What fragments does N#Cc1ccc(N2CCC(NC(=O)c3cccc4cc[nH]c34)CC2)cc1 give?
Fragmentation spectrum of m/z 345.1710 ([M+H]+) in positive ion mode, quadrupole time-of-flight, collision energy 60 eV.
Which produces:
# 30-100%
116.050
# 5-30%
89.039, 144.045
CCS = 188.8
